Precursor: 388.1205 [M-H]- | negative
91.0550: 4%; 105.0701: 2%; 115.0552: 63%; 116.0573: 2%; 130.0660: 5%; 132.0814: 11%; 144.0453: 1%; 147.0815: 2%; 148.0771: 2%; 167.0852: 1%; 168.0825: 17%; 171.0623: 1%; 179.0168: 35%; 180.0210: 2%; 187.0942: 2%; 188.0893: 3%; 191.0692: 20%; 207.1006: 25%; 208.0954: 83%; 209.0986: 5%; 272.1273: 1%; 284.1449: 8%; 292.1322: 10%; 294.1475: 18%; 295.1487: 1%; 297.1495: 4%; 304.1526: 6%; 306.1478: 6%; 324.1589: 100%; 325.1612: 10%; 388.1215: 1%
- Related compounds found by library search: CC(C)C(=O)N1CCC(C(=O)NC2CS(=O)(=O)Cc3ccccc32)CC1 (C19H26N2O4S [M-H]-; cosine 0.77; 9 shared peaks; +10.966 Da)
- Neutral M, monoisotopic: 389.1272
- So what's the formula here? C18H22F3NO3S
- Compound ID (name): N-(2,2-dioxo-3,4-dihydro-1H-2lambda6-benzothiopyran-4-yl)-2-[4-(trifluoromethyl)cyclohexyl]acetamide
- Structure, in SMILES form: O=C(CC1CCC(C(F)(F)F)CC1)NC1CS(=O)(=O)Cc2ccccc21
- Instrument: Bruker timsTOF Pro 2
- CE: 40 eV
- Collision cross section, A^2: 190.1
